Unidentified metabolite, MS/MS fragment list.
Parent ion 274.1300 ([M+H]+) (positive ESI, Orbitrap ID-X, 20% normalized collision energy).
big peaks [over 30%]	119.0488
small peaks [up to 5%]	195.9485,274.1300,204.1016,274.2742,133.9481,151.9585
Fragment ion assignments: 119.0488 C8H7O+
Note: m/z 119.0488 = C8H7O+
What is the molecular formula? C13H15N5O2
Sum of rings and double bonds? 9
Can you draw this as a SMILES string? n1nc(C2CN(C(=O)c3ccc(C)cc3)CCO2)n[nH]1
